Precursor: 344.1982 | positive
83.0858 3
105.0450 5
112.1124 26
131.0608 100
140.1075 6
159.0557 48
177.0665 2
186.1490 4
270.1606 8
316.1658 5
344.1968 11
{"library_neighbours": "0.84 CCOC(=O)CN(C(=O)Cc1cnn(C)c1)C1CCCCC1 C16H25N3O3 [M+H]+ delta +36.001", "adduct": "[M+H]+", "formula": "C19H25N3O3", "groups": "ester, amide, pyridine, pyrrolidine, imidazole", "smiles": "CCOC(=O)C1(C(C)C)CCN(C(=O)Cc2cn3ccccc3n2)C1", "instrument": "Bruker timsTOF Pro 2", "collision_energy": "40 eV", "ccs": "186.5"}
